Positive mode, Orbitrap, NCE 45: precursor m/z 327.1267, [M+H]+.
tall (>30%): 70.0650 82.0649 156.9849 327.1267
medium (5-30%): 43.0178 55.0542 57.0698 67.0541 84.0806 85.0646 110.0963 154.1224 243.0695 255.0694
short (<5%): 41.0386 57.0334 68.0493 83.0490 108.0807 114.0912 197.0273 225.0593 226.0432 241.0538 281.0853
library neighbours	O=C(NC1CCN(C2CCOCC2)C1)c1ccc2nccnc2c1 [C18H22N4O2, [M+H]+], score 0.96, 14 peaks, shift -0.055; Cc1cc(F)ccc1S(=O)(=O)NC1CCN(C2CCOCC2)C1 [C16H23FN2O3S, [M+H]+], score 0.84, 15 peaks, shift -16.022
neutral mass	326.1197
formula	C16H20ClFN2O2
fragments	156.9849 C7H3ClFO+; 82.0649 C5H8N+; 70.0650 C4H8N+
diagnostic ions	70.0650 = pyrrolinium (proline/pyrrolidine immonium); 57.0698 = butyl cation
rdbe	7
groups	amide, tertiary amine, benzene ring, pyrrolidine, aryl fluoride, aryl chloride
smiles	O=C(NC1CCN(C2CCOCC2)C1)c1ccc(F)cc1Cl
